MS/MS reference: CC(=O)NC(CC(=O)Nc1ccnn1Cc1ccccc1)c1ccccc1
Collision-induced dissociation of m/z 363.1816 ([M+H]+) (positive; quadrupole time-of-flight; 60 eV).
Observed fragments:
strong (>30%): 91.054 [C7H7+]
medium (5-30%): 103.055 [C8H7+] 106.065 [C7H8N+] 131.050 [C9H7O+]
weak (<5%): 77.039 [C6H5+] 79.055 [C6H7+] 96.056 [C4H6N3+]
CCS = 193.7
